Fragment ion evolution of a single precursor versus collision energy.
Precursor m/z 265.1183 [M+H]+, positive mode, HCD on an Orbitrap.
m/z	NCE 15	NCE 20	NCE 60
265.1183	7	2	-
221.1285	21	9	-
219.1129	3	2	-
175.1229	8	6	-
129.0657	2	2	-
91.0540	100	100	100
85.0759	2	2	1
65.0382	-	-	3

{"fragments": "221.1285 C12H17N2O2+, 91.0540 C7H7+", "formula": "C13H16N2O4", "smiles": "O=C(O)C1CN(C(=O)OCc2ccccc2)CCN1"}
